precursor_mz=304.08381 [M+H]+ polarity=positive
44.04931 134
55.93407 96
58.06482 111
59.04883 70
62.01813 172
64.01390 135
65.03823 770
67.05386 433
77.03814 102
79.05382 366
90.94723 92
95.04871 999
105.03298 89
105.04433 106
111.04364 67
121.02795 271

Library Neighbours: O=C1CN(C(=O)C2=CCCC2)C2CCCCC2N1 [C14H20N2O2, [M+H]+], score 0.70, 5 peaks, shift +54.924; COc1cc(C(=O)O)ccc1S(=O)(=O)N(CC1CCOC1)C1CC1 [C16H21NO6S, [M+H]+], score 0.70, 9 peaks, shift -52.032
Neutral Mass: 303.0777
Candidate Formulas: C10H15Cl2N7 (-0.2 ppm), C13H18FNO2S2 (+0.8 ppm), C12H18Cl2F3N (-1.0 ppm), C12H17NO6S (-3.7 ppm), C7H16Cl2FN7O (-4.0 ppm); 25 CHNOPSFCl formulas within 5 ppm
Formula: C12H17NO6S
Precursor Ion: C12H18NO6S+
Fragments: 121.02795 C7H5O2+, 105.03298 C7H5O+, 95.04871 C6H7O+, 79.05382 C6H7+, 77.03814 C6H5+, 59.04883 C3H7O+, 58.06482 C3H8N+, 44.04931 C2H6N+
Smiles: COCCN(C)S(=O)(=O)c1ccc(C(=O)O)cc1OC
Instrument: Orbitrap ID-X
Collision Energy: NCE 60
